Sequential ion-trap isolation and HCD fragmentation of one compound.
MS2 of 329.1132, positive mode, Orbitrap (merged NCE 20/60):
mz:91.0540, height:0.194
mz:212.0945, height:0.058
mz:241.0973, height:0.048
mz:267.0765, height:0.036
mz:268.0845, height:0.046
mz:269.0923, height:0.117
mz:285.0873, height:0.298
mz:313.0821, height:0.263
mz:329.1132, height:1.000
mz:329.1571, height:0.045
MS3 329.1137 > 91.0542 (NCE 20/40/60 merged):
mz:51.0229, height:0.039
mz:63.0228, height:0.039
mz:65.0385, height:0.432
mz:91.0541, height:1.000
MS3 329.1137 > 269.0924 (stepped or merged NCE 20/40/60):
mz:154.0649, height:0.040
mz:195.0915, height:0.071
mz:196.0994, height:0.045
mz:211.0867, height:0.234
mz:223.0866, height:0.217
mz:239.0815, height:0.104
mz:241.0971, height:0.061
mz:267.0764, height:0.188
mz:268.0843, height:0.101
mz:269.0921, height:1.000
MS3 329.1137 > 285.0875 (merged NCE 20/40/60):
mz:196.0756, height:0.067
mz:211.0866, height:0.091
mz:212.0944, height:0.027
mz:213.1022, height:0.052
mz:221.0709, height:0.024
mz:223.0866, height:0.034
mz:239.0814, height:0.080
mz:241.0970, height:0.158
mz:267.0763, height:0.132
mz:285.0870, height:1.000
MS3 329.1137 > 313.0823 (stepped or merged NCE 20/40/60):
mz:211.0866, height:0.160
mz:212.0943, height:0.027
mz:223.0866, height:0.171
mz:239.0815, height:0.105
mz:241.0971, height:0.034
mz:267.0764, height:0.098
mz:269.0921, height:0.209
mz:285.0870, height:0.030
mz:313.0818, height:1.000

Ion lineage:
C17H17N2O5+ -(C2H4O2)-> C15H13N2O3+
C17H17N2O5+ -(C2H4O)-> C15H13N2O4+
C17H17N2O5+ -(CH4)-> C16H13N2O5+
1. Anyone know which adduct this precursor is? [M+H]+
2. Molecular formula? C17H16N2O5
3. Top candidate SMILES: COc1cc2nc(O)c3c(C)nc(C)c(C(=O)O)c3c2cc1OC
